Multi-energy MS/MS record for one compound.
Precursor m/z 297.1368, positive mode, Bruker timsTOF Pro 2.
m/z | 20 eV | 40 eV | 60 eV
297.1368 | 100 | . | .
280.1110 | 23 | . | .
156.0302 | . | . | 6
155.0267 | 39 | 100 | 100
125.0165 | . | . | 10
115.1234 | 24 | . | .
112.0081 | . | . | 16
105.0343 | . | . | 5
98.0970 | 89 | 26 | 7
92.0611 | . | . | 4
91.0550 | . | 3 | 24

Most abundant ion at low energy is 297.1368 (C15H22ClN2O2+); at high energy it is 155.0267 (C8H8ClO+).
{"adduct": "[M+H]+", "fragments": "280.1110 C15H19ClNO2+; 155.0267 C8H8ClO+; 115.1234 C6H15N2+; 112.0081 C6H5Cl+; 98.0970 C6H12N+; 91.0550 C7H7+", "formula": "C15H21ClN2O2", "smiles": "COc1ccc(CC(=O)N2CCC(N)CC2C)c(Cl)c1"}
